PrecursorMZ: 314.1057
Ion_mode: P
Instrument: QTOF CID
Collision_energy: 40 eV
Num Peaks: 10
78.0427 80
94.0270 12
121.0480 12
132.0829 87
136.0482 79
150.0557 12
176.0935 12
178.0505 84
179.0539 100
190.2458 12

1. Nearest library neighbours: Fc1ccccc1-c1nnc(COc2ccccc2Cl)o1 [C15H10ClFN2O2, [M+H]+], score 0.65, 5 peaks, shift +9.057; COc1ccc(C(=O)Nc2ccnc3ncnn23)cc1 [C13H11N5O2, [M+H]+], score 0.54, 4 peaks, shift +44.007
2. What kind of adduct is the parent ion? [M+H]+
3. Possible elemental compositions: C14H19NO5S (+0.1 ppm), C10H21ClN3O4P (+8.3 ppm), C10H15N7O3S (+8.7 ppm); 46 CHNOPSFCl formulas within 10 ppm
4. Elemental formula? C14H19NO5S
5. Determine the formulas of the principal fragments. 178.0505 C9H8NO3+; 150.0557 C8H8NO2+
6. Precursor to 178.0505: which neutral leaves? C5H12O2S
7. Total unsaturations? 6
8. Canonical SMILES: Cc1cc(NC(=O)CS(=O)(=O)C(C)(C)C)ccc1C(=O)O
